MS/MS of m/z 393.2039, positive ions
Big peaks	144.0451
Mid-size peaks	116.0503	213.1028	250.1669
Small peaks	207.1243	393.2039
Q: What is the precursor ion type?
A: [M+H]+
Q: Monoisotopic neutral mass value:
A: 392.1961
Q: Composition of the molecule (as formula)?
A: C21H24N6O2
Q: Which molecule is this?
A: 4-{4-[6-(morpholin-4-yl)pyrimidin-4-yl]piperazine-1-carbonyl}-1H-indole
Q: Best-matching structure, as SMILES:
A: O=C(c1cccc2[nH]ccc12)N1CCN(c2cc(N3CCOCC3)ncn2)CC1
Q: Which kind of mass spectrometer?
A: Bruker timsTOF Pro 2
Q: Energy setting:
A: 40 eV
Q: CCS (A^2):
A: 198.3
